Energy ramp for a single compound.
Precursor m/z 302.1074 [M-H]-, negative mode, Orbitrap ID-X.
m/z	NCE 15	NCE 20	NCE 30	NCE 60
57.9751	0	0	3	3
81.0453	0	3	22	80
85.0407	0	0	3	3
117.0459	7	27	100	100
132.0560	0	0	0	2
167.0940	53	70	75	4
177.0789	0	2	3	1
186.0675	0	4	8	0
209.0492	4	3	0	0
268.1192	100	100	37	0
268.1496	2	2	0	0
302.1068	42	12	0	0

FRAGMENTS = 167.0940 C7H11N4O-, 117.0459 C7H5N2-, 81.0453 C4H5N2-
FORMULA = C14H17N5OS
SMILES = N(NC(=O)CCn1cc(C)cn1)C(=S)Nc1ccccc1
